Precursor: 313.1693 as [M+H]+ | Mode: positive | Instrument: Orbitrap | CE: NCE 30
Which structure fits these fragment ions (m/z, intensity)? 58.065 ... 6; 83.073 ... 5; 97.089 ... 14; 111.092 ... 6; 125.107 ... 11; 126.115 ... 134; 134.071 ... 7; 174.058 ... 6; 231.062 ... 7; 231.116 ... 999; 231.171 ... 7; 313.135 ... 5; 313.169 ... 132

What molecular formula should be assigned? C14H24N4O2S. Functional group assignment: tertiary amine; sulfonamide; pyrazole. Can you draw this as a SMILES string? Cc1cnn(CCN2CCCN(S(=O)(=O)C3CC3)CC2)c1. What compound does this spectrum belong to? 1-(cyclopropanesulfonyl)-4-[2-(4-methyl-1H-pyrazol-1-yl)ethyl]-1,4-diazepane.
